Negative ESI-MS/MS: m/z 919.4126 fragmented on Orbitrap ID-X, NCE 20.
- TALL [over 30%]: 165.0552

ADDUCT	[M-H]-
FORMULA	C50H64O16
PRECURSOR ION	C50H63O16-
FRAGMENTS	165.0552 C9H9O3-
CLASS	Phenylpropanoids and polyketides > Macrolides and analogues
SMILES	COc1cccc(C)c1C(=O)OC1CC(OC2C(O)CC(OC3CCCC4C3C=CC3CCCCC=CC5C=C(C(=O)O)C(C)CC56OC(=O)C(=C6O)OC(=O)C34C)OC2C)OC(C)C1O
NAME	Deschlorothricin
